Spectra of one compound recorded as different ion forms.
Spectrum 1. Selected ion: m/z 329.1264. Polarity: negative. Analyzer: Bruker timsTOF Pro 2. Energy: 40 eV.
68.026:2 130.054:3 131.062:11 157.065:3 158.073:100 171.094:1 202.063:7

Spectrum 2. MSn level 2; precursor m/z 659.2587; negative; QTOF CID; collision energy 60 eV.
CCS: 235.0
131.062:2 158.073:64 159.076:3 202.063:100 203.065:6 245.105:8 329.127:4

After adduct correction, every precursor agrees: 330.1337 from 329.1264 as [M-H]-; 330.1330 from 659.2587 as [2M-H]-.
- Molecular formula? C16H18N4O4
- Fragment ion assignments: from the [2M-H]- precursor, 245.105 C12H13N4O2-; 158.073 C9H8N3-
- Assigned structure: N1(C(=O)c2ccc(-n3cncn3)cc2C)CCOC(CC(=O)O)C1
